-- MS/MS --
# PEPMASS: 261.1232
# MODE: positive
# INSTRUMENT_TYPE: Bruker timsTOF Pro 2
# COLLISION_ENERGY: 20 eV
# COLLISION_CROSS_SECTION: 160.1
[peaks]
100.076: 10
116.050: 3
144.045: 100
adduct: [M+H]+
neutral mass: 260.1161
candidate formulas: C14H16N2O3 (-0.6 ppm), C6H18ClFN6O2 (-1.8 ppm), C9H17ClN6O (+2.6 ppm), C8H17N6O2P (+3.3 ppm), C10H12N8O (+9.7 ppm); 18 CHNOPSFCl formulas within 10 ppm
formula: C14H16N2O3
smiles: CC(CCC(=O)O)NC(=O)c1cccc2cc[nH]c12
name: 4-[(1H-indol-7-yl)formamido]pentanoic acid
